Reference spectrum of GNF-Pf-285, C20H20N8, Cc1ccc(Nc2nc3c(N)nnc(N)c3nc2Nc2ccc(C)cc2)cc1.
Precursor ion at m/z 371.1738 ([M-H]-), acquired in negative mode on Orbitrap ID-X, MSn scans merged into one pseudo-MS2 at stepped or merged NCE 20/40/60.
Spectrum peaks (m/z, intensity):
41.014(0.11), 106.066(0.30) [C7H8N-], 130.053(0.10), 131.061(0.59), 196.112(0.04), 211.085(0.04), 212.093(0.23), 222.077(0.08), 238.096(0.04), 254.115(1.00) [C12H12N7-], 264.099(0.29) [C13H10N7-], 371.172(0.81) [C20H19N8-]
